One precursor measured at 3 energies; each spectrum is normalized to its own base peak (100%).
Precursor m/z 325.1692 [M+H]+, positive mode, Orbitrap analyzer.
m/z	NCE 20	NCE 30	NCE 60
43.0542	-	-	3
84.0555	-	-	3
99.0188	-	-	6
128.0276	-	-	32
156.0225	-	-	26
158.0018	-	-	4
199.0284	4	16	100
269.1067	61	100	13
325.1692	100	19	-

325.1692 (C15H25N4O2S+) rules the low-energy spectrum, and 199.0284 (C6H7N4O2S+) rules the high-energy one.
Q: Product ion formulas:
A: 269.1067 C11H17N4O2S+; 199.0284 C6H7N4O2S+
Q: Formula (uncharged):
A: C15H24N4O2S
Q: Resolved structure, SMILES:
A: CCCCCn1c(SC(C)CC)nc2c1c(=O)[nH]c(=O)n2C
